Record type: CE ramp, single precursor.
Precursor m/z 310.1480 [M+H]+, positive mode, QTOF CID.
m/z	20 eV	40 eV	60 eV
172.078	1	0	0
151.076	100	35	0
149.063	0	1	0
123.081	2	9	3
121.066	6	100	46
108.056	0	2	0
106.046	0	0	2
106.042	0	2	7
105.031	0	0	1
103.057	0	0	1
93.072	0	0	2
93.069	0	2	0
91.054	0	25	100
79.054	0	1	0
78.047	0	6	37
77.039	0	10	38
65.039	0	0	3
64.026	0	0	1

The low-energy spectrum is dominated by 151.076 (C9H11O2+), the high-energy spectrum by 91.054 (C7H7+).
formula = C16H23NO3S
name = N-cyclopropyl-N-[(2,5-dimethoxyphenyl)methyl]-2-(methylsulfanyl)propanamide
smiles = CSC(C)C(=O)N(Cc1cc(OC)ccc1OC)C1CC1
